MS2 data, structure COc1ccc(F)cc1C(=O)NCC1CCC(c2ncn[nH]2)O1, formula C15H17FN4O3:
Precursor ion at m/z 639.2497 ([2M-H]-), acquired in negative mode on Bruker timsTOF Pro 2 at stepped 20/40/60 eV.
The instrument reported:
30-100%: 319.121
5-30%: 154.032,180.047,236.073
Collision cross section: 235.8
